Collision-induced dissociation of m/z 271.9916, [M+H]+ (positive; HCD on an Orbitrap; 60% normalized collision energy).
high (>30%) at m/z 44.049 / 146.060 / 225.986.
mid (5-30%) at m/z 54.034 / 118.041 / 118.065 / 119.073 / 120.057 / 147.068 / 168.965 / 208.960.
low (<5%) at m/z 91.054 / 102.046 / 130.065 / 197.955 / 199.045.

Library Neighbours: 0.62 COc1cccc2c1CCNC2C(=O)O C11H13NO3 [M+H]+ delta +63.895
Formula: C10H10BrNO3
Fragments: 225.986 C9H9BrNO+, 146.060 C9H8NO+, 44.049 C2H6N+
Smiles: O=C(O)C1NCCOc2ccc(Br)cc21
